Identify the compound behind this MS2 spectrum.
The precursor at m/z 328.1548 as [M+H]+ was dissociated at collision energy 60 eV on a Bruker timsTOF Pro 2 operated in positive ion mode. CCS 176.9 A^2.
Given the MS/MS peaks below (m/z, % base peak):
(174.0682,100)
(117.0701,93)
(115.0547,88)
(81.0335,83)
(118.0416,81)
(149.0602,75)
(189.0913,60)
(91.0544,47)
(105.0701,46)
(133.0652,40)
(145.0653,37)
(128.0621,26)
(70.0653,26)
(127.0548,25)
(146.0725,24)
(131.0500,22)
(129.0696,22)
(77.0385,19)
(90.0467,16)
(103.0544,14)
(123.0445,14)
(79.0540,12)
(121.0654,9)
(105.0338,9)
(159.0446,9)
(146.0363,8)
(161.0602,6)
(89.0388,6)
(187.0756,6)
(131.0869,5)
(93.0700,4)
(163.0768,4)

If [M+H]+ is correct, the neutral compound is 328.1548 - 1.0073 = 327.1475 Da.
Accurate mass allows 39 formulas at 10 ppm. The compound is C19H21NO4 (+1.4 ppm, 10 rings plus double bonds).
Reading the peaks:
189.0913 C12H13O2+, loss of C7H9NO2
174.0682 C11H10O2+, loss of C8H12NO2
149.0602 C9H9O2+, loss of C10H13NO2
118.0416 C8H6O+, loss of C11H16NO3
117.0701 C9H9+, loss of C10H13NO4
115.0547 C9H7+, loss of C10H15NO4
105.0701 C8H9+, loss of C11H13NO4
91.0544 C7H7+, loss of C12H15NO4; benzyl/tropylium
81.0335 C5H5O+, loss of C14H17NO3
Record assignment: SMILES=C1CC(c2ccc3c(c2)OCCO3)N(C(=O)CCc2ccco2)C1; formula=C19H21NO4
